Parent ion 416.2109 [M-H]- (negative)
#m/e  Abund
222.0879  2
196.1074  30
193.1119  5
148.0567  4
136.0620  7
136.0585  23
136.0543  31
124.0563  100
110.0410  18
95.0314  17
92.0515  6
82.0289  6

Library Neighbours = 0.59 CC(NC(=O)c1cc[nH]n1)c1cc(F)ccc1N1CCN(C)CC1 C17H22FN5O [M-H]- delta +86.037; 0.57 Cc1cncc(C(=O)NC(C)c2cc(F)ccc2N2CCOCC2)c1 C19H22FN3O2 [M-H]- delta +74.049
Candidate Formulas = C12H31N7O9 (-0.4 ppm), C21H28FN5O3 (+1.3 ppm), C17H31N5O7 (-10.0 ppm); 84 CHNOPSFCl formulas within 10 ppm
Formula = C21H28FN5O3
Precursor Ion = C21H27FN5O3-
Fragments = 196.1074 C9H14N3O2-, 136.0585 C8H7FN-, 124.0563 C7H7FN-, 110.0410 C6H5FN-, 95.0314 C6H4F-
Rdbe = 10
Smiles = CC1CN(c2cccc(F)c2)CCN1C(=O)NCC1CCCC12NC(=O)N(C)C2=O
Instrument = Bruker timsTOF Pro 2
Collision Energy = 60 eV
Ccs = 203.2
